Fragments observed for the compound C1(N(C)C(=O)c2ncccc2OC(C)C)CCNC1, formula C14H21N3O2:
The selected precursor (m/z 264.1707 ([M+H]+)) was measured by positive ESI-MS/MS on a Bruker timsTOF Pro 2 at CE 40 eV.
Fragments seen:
Product m/z,Relative intensity
94.0299,100
122.0248,52
176.0831,40
151.0509,32
101.1079,19
70.0668,18
135.0558,9
146.0608,9
